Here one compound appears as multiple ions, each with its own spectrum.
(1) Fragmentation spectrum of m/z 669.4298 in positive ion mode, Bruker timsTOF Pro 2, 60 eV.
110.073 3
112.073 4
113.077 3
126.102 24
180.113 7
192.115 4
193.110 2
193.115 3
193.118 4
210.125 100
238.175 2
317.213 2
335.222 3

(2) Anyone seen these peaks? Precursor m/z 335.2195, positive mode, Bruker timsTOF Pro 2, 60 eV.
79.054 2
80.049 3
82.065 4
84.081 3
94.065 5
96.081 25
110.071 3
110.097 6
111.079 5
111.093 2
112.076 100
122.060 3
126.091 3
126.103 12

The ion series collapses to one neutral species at 334.2113 from 669.4298 as [2M+H]+; 334.2122 from 335.2195 as [M+H]+.
- Molecular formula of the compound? C16H26N6O2
- For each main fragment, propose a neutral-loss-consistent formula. from the [2M+H]+ precursor, 210.125 C10H16N3O2+; 192.115 C10H14N3O+; 180.113 C9H14N3O+; 126.102 C6H12N3+; 110.073 C5H8N3+
- Connectivity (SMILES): Cc1noc(CC2(O)CCCN(Cc3nnc(C(C)C)n3C)C2)n1
